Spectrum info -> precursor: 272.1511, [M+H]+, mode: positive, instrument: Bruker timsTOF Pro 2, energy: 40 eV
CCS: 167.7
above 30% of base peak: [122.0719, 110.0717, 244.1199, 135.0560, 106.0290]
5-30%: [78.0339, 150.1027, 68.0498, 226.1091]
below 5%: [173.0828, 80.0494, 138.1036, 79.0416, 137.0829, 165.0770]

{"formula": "C14H17N5O", "smiles": "Cn1c(CNC(=O)c2ccncc2)nnc1C1CCC1"}
